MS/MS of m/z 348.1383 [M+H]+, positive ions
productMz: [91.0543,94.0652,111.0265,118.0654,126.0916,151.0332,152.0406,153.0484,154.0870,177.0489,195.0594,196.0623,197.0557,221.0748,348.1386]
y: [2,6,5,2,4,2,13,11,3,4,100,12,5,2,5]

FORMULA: C17H21N3O3S
PRECURSOR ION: C17H22N3O3S+
SMILES: C(=O)(Nc1nc(-c2cc(C)oc2C)cs1)C(C)NC(=O)C1CCC1
INSTRUMENT: Bruker timsTOF Pro 2
COLLISION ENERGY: 20/40/60 eV combined
CCS: 188.4
